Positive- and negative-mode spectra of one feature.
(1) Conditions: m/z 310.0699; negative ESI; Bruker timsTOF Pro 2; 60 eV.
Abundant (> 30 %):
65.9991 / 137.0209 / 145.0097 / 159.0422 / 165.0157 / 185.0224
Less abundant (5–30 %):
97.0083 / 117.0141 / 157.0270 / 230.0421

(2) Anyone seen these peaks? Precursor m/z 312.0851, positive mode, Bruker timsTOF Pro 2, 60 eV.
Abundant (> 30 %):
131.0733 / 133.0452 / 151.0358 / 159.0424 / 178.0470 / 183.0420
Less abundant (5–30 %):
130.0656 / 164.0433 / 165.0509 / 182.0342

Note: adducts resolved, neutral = 311.0772 from 310.0699 as [M-H]-, 311.0778 from 312.0851 as [M+H]+.
Give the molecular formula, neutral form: C15H12F3NO3. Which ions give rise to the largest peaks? from the [M-H]- precursor, 230.0421 C13H6F2NO-, 97.0083 C8H-. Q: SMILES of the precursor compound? O=C(O)C1(C(=O)NCC#Cc2ccc(C(F)(F)F)cc2)CC1. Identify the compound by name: 1-({3-[4-(trifluoromethyl)phenyl]prop-2-yn-1-yl}carbamoyl)cyclopropane-1-carboxylic acid.
